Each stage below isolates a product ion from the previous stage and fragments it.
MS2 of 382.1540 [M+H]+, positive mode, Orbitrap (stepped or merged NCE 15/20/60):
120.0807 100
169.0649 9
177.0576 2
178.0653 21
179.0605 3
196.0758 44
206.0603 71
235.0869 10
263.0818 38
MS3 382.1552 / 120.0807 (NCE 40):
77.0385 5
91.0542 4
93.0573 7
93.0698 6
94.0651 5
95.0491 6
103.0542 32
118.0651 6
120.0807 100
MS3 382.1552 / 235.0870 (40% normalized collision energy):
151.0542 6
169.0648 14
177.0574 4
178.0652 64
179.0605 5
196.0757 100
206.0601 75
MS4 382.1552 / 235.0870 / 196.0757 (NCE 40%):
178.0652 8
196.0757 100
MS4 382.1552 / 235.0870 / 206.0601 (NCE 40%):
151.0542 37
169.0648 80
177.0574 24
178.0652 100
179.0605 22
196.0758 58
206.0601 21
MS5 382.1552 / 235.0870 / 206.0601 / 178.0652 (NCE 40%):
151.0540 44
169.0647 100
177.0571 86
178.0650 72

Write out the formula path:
C24H20N3O2+, minus C16H10N2O2 gives C8H10N+
C24H20N3O2+, minus C9H9NO gives C15H11N2O+, minus C2HN gives C13H10NO+
C24H20N3O2+, minus C9H9NO gives C15H11N2O+, minus CH3N gives C14H8NO+, minus CO gives C13H8N+
Q: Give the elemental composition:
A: C24H19N3O2
Q: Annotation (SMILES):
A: c1(-c2ccccc2C#N)ccccc1C(=O)NCC(=O)N1CCc2ccccc21
